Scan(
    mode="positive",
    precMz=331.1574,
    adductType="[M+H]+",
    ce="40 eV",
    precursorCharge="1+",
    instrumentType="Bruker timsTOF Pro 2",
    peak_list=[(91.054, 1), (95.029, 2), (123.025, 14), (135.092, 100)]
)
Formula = C17H19FN4O2
Fragments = 135.092 C8H11N2+; 123.025 C7H4FO+
Name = 2-[(4-fluorophenyl)formamido]-N-({4H,5H,6H,7H-pyrazolo[1,5-a]pyridin-2-yl}methyl)acetamide
Smiles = O=C(CNC(=O)c1ccc(F)cc1)NCc1cc2n(n1)CCCC2
